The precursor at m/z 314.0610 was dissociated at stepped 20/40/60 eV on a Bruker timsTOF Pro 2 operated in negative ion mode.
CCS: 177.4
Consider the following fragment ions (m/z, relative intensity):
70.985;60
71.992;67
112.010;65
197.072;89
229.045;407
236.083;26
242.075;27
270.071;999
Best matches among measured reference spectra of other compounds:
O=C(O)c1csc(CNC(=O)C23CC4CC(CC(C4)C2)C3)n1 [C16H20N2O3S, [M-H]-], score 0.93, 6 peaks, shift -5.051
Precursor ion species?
[M-H]-
Mass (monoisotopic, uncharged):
315.0678
Which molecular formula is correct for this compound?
C15H13N3O3S
Fragment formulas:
270.071 C14H12N3OS-
What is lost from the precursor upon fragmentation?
CO2 (carbon dioxide) to 270.071
Does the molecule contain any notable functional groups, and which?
carboxylic acid; amide; benzene ring; indole; thiazole
Structural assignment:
Cn1ccc2c(C(=O)NCc3nc(C(=O)O)cs3)cccc21
What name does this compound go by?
2-{[(1-methyl-1H-indol-4-yl)formamido]methyl}-1,3-thiazole-4-carboxylic acid
